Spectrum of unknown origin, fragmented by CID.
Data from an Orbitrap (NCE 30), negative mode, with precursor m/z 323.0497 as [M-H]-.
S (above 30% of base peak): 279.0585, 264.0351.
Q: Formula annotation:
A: C17H12N2O3S
Q: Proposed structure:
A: COc1ccc2c(c1)sc1nc(O)c(-c3ccccc3)c(=O)n12
